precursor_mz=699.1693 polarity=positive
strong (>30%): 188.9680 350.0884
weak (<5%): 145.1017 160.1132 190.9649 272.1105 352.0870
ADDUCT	[2M+H]+
FORMULA	C17H19NO3S2
SMILES	CS(=O)(=O)c1cc(C(=O)N2CCC(Cc3ccccc3)C2)cs1
NAME	3-benzyl-1-(5-methanesulfonylthiophene-3-carbonyl)pyrrolidine
INSTRUMENT	Bruker timsTOF Pro 2
COLLISION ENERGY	60 eV
CCS	255.3
